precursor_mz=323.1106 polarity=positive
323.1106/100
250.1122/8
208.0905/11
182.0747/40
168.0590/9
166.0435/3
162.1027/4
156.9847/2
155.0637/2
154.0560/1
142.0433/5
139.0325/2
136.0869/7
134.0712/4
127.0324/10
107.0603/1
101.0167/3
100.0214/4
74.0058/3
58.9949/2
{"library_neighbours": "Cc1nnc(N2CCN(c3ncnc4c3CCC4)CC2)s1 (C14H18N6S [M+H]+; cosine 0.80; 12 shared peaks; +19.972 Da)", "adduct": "[M+H]+", "neutral_mass": "322.1034", "candidate_formulas": "C13H18N6S2 (-0.4 ppm), C15H21F3S2 (-1.1 ppm), C8H18F3N4O4P (+4.8 ppm); 32 CHNOPSFCl formulas within 5 ppm", "formula": "C13H18N6S2", "groups": "thioether, piperazine, pyrimidine", "smiles": "n1c(C)nsc1N1CCN(c2cc(C)nc(SC)n2)CC1", "name": "4-methyl-6-[4-(3-methyl-1,2,4-thiadiazol-5-yl)piperazin-1-yl]-2-(methylsulfanyl)pyrimidine", "instrument": "Orbitrap ID-X", "collision_energy": "merged NCE 20/45/60"}
